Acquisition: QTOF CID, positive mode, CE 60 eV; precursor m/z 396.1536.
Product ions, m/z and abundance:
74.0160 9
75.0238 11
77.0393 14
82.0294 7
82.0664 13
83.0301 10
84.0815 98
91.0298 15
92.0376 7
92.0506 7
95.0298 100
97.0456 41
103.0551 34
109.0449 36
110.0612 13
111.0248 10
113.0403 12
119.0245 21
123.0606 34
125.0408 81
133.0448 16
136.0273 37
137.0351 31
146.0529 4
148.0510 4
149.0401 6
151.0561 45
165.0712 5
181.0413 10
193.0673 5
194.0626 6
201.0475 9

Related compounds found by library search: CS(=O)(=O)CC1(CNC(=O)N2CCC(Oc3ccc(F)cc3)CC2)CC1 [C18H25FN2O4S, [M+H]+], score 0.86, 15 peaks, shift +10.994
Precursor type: [M+H]+
Candidate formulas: C19H20F3N3O3 (+1.6 ppm), C15H27FN3O4PS (+4.9 ppm), C16H29NO6S2 (+6.8 ppm); 127 CHNOPSFCl formulas within 10 ppm
What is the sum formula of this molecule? C19H20F3N3O3
Annotated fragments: 137.0351 C6H5N2O2+, 136.0273 C6H4N2O2+, 123.0606 C8H8F+, 109.0449 C7H6F+, 84.0815 C5H10N+
Which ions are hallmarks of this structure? 109.0449 = fluorobenzyl, 84.0815 = tetrahydropyridinium (piperidine type)
Double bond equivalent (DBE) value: 10
Candidate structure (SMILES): O=C(Nc1cccnc1OCC(F)F)N1CCC(Oc2ccc(F)cc2)CC1
Structure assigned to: N-[2-(2,2-difluoroethoxy)pyridin-3-yl]-4-(4-fluorophenoxy)piperidine-1-carboxamide
